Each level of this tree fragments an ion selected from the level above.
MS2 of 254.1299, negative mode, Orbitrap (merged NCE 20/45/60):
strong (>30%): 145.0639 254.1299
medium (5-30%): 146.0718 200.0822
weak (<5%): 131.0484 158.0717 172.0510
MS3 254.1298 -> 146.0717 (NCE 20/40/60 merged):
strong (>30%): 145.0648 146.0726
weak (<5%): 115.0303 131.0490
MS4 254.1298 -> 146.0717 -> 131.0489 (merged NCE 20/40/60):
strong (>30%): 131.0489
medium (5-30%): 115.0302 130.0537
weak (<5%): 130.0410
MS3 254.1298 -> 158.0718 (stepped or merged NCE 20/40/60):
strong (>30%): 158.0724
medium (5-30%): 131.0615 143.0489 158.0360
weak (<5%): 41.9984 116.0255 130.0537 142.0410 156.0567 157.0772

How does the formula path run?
C15H16N3O- -(C7H8O)-> C8H8N3- -(CH3)-> C7H5N3-
C15H16N3O- -(C6H8O)-> C9H8N3-
Precursor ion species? [M-H]-
Give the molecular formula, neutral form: C15H17N3O
Proposed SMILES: Cc1nc2ccc(NC(=O)C3CC4CC4C3)cc2[nH]1
